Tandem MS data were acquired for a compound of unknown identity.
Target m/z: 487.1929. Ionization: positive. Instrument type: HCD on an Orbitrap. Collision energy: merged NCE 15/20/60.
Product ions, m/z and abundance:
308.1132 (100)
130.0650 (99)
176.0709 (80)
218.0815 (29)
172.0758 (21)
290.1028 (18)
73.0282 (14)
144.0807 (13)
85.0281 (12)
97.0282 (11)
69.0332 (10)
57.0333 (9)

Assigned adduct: [M+NH4]+. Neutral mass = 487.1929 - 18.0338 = 469.1591 Da.
137 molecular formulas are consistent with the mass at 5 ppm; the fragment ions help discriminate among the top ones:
C17H24ClN9O5 +0.4 ppm, 100%
C22H31NO6S2 -0.4 ppm, 100%
C16H24N9O6P +0.8 ppm, 100%
C21H27NO11 +1.4 ppm, 100%
Tied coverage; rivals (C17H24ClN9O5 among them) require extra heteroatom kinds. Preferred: C21H27NO11, +1.4 ppm, RDBE 9.
Peak-by-peak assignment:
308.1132 C15H18NO6+, loss of C6H13NO5
290.1028 C15H16NO5+, loss of C6H15NO6
218.0815 C12H12NO3+, loss of C9H19NO8
176.0709 C10H10NO2+, loss of C11H21NO9
172.0758 C11H10NO+, loss of C10H21NO10
144.0807 C10H10N+, loss of C11H21NO11
130.0650 C9H8N+, loss of C12H23NO11; indolylmethyl (quinolinium)
85.0281 C4H5O2+, loss of C17H26N2O9
73.0282 C3H5O2+, loss of C18H26N2O9
It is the C21H27NO11 compound drawn as OC1C(O)COC(n2cc(CC(=O)O)c3ccccc32)C1OC1OC(CO)C(O)C(O)C1O.
Chemical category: Indolyl carboxylic acids and derivatives
